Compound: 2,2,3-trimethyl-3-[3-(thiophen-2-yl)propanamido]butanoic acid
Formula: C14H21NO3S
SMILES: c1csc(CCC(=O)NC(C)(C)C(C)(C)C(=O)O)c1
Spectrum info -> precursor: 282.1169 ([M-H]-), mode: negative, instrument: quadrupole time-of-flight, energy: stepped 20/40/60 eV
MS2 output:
{{82.029, 13}, {87.045, 5}, {109.011, 3}, {111.027, 27}, {120.046, 7}, {144.103, 7}, {154.033, 71}, {282.117, 100}}
Collision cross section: 169.5
